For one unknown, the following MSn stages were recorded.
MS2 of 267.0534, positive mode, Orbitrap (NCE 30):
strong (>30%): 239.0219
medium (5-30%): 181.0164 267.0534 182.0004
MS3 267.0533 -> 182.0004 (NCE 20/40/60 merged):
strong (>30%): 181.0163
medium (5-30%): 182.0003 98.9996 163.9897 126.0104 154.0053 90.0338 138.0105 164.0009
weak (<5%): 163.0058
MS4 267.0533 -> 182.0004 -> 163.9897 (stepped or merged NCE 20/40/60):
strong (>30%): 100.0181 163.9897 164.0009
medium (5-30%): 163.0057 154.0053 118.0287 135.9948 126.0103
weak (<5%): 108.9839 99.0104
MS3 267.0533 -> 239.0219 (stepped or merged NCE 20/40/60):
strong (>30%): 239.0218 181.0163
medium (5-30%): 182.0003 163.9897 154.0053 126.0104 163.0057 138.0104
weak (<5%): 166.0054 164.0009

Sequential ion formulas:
C12H12ClN2O3+ -(C2H4)-> C10H8ClN2O3+
Which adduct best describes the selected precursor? [M+H]+
What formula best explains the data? C12H11ClN2O3
Annotation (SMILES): CCOC(=O)Cn1cnc2cc(Cl)ccc2c1=O
